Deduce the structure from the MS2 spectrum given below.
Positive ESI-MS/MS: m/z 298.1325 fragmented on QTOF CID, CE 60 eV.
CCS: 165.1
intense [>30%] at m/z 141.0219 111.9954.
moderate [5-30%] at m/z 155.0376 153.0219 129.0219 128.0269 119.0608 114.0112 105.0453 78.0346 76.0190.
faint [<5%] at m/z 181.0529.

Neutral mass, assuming [M+H]+: 298.1325 - 1.0073 = 297.1252 Da.
Of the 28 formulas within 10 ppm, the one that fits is C14H20ClN3O2 (+2.8 ppm, RDBE 6).
Fragment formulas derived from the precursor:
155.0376 C7H8ClN2+, loss of C7H13NO2
141.0219 C6H6ClN2+, loss of C8H15NO2
129.0219 C5H6ClN2+, loss of C9H15NO2
111.9954 C5H3ClN+, loss of C9H18N2O2
105.0453 C6H5N2+, loss of C8H16ClNO2
78.0346 C5H4N+, loss of C9H17ClN2O2
76.0190 C5H2N+, loss of C9H19ClN2O2
Taken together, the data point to ethyl 2-[4-(3-chloropyridin-2-yl)-1,4-diazepan-1-yl]acetate (C14H20ClN3O2; CCOC(=O)CN1CCCN(c2ncccc2Cl)CC1).
